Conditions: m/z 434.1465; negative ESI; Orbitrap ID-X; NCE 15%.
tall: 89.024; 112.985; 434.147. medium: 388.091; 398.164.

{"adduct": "[M+Cl]-", "neutral_mass": "399.1770", "candidate_formulas": "C19H24F3N3O3 (+0.3 ppm), C14H25ClF3N7O (+2.4 ppm), C15H26N7O4P (-3.2 ppm), C12H30ClN9S2 (+4.2 ppm), C16H25N5O7 (+4.3 ppm); 49 CHNOPSFCl formulas within 5 ppm", "formula": "C19H24F3N3O3", "groups": "amide; benzene ring; piperidine; trifluoromethyl", "smiles": "CC(C)N(CC(N)=O)C(=O)C1CCN(C(=O)c2ccc(C(F)(F)F)cc2)CC1"}
